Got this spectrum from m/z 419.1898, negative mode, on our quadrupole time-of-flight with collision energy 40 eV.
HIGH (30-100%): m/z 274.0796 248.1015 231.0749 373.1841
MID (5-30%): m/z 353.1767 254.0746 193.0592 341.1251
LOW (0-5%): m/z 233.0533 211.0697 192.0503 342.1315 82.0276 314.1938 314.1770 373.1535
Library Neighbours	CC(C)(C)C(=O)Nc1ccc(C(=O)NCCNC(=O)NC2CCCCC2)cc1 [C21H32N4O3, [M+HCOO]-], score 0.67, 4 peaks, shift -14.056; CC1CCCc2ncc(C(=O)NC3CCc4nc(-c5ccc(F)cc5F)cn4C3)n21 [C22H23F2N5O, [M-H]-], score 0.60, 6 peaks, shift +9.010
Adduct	[M+HCOO]-
Formula	C20H24F2N4O
Smiles	CCN(CC1CC1)C(=O)NC1CCc2nc(-c3ccc(F)cc3F)cn2C1
